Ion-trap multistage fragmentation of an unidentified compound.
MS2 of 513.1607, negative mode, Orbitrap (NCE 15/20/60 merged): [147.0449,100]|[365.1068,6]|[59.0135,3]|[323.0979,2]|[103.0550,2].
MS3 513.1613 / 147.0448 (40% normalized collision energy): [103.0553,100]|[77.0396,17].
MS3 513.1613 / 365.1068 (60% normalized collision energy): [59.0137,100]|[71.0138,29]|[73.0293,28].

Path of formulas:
C23H29O13-, minus C14H22O11 gives C9H7O2-
C23H29O13-, minus C9H8O2 gives C14H21O11-
- Determine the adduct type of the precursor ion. [M-H]-
- Elemental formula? C23H30O13
- Class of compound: Cinnamic acids and derivatives / Cinnamic acid esters
- Can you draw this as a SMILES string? CC(=O)OCC1OC(OC2(CO)OC(CO)C(OC(=O)C=Cc3ccccc3)C2O)C(O)C(O)C1O
